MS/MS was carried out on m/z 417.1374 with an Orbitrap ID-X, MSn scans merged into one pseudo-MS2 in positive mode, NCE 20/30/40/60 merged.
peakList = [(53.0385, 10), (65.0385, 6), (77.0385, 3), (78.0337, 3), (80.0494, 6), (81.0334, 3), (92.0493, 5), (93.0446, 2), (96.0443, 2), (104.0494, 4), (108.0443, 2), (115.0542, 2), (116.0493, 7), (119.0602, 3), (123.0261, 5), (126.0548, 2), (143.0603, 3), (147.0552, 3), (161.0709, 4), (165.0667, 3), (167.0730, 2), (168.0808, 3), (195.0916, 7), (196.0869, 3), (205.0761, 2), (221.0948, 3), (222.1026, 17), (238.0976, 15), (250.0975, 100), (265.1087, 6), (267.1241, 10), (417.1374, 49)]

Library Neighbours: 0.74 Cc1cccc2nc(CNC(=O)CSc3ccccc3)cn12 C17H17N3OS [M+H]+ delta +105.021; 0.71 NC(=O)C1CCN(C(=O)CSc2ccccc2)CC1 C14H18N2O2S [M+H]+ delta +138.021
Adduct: [M+H]+
Formula: C23H20N4O2S
Fragments: 267.1241 C15H15N4O+; 250.0975 C15H12N3O+; 238.0976 C14H12N3O+; 222.1026 C14H12N3+; 80.0494 C5H6N+
Diagnostic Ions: 77.0385 = phenyl
Smiles: C(Sc1ccccc1)C(=O)N1CCc2nc3cc(-c4ccccc4)[nH]n3c(=O)c2C1
